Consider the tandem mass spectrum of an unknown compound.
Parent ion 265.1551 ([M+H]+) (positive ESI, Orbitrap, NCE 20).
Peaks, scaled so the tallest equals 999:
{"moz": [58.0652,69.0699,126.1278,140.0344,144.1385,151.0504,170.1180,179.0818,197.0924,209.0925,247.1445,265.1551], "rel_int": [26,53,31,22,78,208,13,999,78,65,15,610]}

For [M+H]+ the neutral molecule weighs 265.1551 - 1.0073 = 264.1478.
6 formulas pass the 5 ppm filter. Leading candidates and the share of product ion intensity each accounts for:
C14H20N2O3 +1.6 ppm, 100%
C12H22F2N2S +2.5 ppm, 17%
C11H21FN2O4 -2.7 ppm, 13%
C9H21ClN6O +4.9 ppm, 12%
The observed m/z 179.0818 matches C9H11N2O2+, which is contained in C14H20N2O3 and absent from C12H22F2N2S.
Best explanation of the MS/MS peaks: C14H20N2O3 (+1.6 ppm, RDBE 6).
Subformula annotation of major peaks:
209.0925 C10H13N2O3+, loss of C4H8
197.0924 C9H13N2O3+, loss of C5H8
179.0818 C9H11N2O2+, loss of C5H10O
151.0504 C7H7N2O2+, loss of C7H14O
144.1385 C8H18NO+, loss of C6H3NO2
Cleaved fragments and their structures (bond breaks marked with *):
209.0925 *CN(CCCO*)C(=O)c1ncccc1O
197.0924 *OCCCN(*)C(=O)c1ncccc1O
144.1385 *N1CCCOC(C(C)C)C1
These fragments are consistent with 2-[2-(propan-2-yl)-1,4-oxazepane-4-carbonyl]pyridin-3-ol, C14H20N2O3 (CC(C)C1CN(C(=O)c2ncccc2O)CCCO1).
